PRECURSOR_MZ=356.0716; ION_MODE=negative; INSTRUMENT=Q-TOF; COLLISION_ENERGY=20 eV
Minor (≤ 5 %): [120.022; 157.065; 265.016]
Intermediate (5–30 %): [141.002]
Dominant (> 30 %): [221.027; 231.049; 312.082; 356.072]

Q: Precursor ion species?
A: [M-H]-
Q: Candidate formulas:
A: C17H15N3O4S (+1.5 ppm), C12H22Cl2N3O3P (+3.6 ppm), C12H21FNO6PS (-6.3 ppm), C14H19N3O4S2 (-7.9 ppm); 110 CHNOPSFCl formulas within 10 ppm
Q: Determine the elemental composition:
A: C17H15N3O4S
Q: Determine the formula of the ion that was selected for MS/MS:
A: C17H14N3O4S-
Q: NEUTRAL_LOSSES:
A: CO2 (carbon dioxide) to 312.082
Q: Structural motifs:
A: carboxylic acid, sulfonamide, benzene ring, pyrazole
Q: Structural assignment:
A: O=C(O)c1ccc(S(=O)(=O)Nc2cnn(Cc3ccccc3)c2)cc1
